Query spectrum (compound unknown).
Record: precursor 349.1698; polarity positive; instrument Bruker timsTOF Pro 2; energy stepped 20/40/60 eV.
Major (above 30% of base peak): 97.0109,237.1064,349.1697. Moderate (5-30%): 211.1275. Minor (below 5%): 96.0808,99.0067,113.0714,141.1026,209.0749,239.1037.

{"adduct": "[M+H]+", "formula": "C17H24N4O2S", "rdbe": "8", "smiles": "Cc1cc(CNC(=O)NCC2CCCN(Cc3cccs3)C2)no1"}
